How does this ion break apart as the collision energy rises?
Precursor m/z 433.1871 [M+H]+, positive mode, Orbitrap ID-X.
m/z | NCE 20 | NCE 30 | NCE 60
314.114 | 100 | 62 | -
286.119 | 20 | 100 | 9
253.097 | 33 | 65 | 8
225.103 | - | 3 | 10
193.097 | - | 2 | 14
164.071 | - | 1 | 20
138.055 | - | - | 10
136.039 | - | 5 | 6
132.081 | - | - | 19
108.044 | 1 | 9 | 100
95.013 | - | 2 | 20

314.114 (C16H16N3O4+) dominates at low energy and 108.044 (C6H6NO+) at high energy.
- Assign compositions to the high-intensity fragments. 314.114 C16H16N3O4+, 286.119 C15H16N3O3+, 253.097 C15H13N2O2+, 193.097 C10H13N2O2+, 164.071 C9H10NO2+, 132.081 C9H10N+, 108.044 C6H6NO+, 95.013 C5H3O2+
- Identify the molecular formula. C24H24N4O4
- Structure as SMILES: O=C(c1ccco1)N1CCN(C(=O)c2cccn2CC(=O)N2CCc3ccccc32)CC1
